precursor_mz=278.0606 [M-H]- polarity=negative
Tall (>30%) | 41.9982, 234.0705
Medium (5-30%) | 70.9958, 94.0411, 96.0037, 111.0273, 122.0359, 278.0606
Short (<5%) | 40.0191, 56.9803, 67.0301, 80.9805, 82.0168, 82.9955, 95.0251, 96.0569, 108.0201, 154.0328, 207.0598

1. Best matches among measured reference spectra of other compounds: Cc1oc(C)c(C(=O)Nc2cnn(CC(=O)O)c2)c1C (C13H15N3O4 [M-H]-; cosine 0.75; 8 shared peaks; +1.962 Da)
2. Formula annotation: C12H13N3O3S
3. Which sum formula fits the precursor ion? C12H12N3O3S-
4. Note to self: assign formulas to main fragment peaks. 234.0705 C11H12N3OS-, 94.0411 C4H4N3-, 41.9982 CNO-
5. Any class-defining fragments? 41.9982 = cyanate
6. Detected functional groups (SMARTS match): carboxylic acid; amide; thiophene; pyrazole
7. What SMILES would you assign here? Cc1cc(C(=O)Nc2cnn(CC(=O)O)c2)sc1C
8. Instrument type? Orbitrap ID-X, MSn scans merged into one pseudo-MS2
9. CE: NCE 20/30/40/60 merged
